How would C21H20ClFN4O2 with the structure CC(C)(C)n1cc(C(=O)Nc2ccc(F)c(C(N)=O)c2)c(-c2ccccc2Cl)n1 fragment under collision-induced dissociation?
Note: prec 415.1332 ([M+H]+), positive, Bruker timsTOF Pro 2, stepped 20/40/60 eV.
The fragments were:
abundant (over 30%) | 205.0170 / 342.0449 [C17H10ClFN3O2+] / 359.0714 [C17H13ClFN4O2+]
less abundant (5 to 30%) | 178.0062 / 415.1345 [C21H21ClFN4O2+]
